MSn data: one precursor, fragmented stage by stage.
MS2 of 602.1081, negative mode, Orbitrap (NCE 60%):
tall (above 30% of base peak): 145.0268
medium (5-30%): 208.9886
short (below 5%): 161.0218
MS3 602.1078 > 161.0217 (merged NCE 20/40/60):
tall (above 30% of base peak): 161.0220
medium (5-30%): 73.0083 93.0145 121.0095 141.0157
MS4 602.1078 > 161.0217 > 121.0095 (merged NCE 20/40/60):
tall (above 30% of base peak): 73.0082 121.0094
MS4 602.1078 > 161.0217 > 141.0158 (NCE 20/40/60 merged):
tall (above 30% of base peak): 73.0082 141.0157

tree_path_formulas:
C27H22F6NO6S- -(C20H18F3NO5S)-> C7H4F3O- -(F2H2)-> C7H2FO-
C27H22F6NO6S- -(C20H18F3NO5S)-> C7H4F3O- -(FH)-> C7H3F2O-
Ionization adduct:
[M-H]-
Best-fit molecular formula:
C27H23F6NO6S
SMILES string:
CC(C)(CC1CN(S(=O)(=O)c2cccc(C(F)(F)F)c2)c2cc(-c3cc(F)cc(OC(F)F)c3)ccc2O1)C(=O)O
Which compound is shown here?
Cintirorgon
